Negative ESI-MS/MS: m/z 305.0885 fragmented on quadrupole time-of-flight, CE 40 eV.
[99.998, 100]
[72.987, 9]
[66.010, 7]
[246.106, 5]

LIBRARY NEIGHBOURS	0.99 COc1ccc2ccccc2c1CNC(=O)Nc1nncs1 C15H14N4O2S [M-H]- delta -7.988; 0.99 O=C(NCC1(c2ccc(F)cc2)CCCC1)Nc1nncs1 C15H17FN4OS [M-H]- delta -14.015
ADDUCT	[M-H]-
CANDIDATE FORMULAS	C6H17ClF2N8S (+1.4 ppm), C8H14F4N4O4 (+2.2 ppm), C14H15FN4OS (+2.3 ppm), C8H18Cl2F2N6 (+6.4 ppm); 50 CHNOPSFCl formulas within 10 ppm
FORMULA	C14H15FN4OS
PRECURSOR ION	C14H14FN4OS-
GROUPS	urea, benzene ring, aryl fluoride
SMILES	O=C(Nc1nncs1)NC(c1ccc(F)cc1)C1CCC1
